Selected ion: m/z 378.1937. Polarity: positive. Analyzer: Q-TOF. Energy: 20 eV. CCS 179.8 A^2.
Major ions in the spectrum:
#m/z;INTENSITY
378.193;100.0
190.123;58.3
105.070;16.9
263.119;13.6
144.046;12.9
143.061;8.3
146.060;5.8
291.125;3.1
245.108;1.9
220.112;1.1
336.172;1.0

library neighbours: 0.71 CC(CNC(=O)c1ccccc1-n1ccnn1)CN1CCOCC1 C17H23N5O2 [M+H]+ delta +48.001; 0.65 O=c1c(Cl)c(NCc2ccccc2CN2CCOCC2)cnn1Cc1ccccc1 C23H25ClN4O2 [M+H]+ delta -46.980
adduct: [M+H]+
formula: C21H23N5O2
groups: amide; tertiary amine; benzene ring; morpholine
smiles: O=C(NCc1ccccc1CN1CCOCC1)c1ccccc1-n1ccnn1
